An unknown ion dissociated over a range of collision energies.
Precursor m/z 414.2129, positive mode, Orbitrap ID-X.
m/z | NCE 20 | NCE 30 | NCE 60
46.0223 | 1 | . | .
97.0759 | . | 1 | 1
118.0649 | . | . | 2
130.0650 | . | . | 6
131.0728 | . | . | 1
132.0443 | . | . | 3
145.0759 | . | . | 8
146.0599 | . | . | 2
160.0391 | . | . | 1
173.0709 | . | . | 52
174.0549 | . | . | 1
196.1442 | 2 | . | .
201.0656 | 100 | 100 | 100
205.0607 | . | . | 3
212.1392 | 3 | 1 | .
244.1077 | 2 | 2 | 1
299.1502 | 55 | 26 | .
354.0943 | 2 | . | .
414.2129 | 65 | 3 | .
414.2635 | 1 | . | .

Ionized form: [M+H]+. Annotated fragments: 299.1502 C16H19N4O2+; 201.0656 C11H9N2O2+; 173.0709 C10H9N2O+. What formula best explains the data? C21H27N5O4. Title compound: 5-methyl-1-(4-{4-[2-(morpholin-4-yl)-2-oxoethyl]piperazine-1-carbonyl}phenyl)-2,3-dihydro-1H-imidazol-2-one. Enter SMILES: Cc1c[nH]c(=O)n1-c1ccc(C(=O)N2CCN(CC(=O)N3CCOCC3)CC2)cc1.
